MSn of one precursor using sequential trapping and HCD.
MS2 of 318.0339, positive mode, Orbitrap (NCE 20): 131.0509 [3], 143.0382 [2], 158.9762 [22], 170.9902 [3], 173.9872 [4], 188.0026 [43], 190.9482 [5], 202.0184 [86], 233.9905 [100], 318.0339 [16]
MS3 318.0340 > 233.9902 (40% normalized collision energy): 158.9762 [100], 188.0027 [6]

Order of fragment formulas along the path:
C11H14Cl2N5S+ -(C2H4N4)-> C9H10Cl2NS+
Adduct: [M+H]+. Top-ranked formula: C11H13Cl2N5S. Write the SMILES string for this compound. Cn1nnnc1SCCNCc1c(Cl)cccc1Cl.
